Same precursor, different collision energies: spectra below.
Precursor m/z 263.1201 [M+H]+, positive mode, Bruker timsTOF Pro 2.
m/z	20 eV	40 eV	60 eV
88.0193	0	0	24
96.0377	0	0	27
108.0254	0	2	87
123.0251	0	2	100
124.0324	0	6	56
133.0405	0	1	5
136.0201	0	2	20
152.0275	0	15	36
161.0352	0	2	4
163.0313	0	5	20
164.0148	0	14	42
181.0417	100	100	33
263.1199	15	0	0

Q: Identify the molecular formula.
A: C14H15FN2O2
Q: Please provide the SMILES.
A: O=c1c2c(F)ccc(O)c2cnn1C1CCCCC1
